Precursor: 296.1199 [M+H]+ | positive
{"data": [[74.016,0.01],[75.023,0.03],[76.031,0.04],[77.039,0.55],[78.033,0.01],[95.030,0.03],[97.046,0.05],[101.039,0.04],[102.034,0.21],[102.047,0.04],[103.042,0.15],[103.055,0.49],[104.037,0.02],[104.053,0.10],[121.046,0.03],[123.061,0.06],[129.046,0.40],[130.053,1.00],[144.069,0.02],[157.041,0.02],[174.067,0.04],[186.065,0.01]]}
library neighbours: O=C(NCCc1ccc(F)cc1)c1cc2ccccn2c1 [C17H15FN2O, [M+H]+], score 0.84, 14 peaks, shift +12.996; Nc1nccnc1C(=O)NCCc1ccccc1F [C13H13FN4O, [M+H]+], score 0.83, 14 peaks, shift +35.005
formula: C17H14FN3O
fragments: 174.067 C9H8N3O+, 123.061 C8H8F+, 97.046 C6H6F+, 95.030 C6H4F+, 77.039 C6H5+
smiles: O=C(NCCc1ccc(F)cc1)c1ccc2nccnc2c1
instrument: Bruker timsTOF Pro 2
collision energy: 60 eV
ccs: 168.4
